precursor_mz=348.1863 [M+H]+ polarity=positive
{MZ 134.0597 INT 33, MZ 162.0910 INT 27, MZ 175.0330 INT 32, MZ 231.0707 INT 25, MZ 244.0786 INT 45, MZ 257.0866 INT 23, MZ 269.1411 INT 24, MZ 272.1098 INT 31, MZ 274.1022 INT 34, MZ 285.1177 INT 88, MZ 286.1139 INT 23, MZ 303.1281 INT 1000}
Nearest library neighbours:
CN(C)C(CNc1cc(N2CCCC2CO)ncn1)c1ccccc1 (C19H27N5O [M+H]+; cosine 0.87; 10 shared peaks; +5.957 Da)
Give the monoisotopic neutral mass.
347.1780
Formulas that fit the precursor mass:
C17H25N5OS (+3.0 ppm), C13H25N5O6 (-4.2 ppm), C21H27ClFN (-7.4 ppm); 34 CHNOPSFCl formulas within 10 ppm
Formula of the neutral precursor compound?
C17H25N5OS
Main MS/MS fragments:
303.1281 C15H19N4OS+; 285.1177 C15H17N4S+; 274.1022 C14H16N3OS+
Anyone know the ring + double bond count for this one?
8
Annotated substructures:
alcohol; tertiary amine; pyrrolidine; thiophene; pyrimidine
Annotation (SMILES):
CN(C)C(CNc1cc(N2CCCC2CO)ncn1)c1cccs1
Instrument:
Bruker timsTOF Pro 2
Collision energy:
40 eV
